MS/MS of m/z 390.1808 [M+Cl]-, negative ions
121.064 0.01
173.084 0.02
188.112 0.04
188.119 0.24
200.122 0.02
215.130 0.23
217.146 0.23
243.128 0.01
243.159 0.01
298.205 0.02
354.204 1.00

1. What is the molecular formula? C18H25N7O
2. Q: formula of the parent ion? C18H25ClN7O-
3. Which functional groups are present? amide; pyrrolidine
4. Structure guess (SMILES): CCn1nnc(C)c1C(=O)N1CC(c2nc(C3CC3)n[nH]2)C(C2CC2)C1
5. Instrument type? Bruker timsTOF Pro 2
6. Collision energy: 40 eV
7. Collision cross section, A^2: 279.7
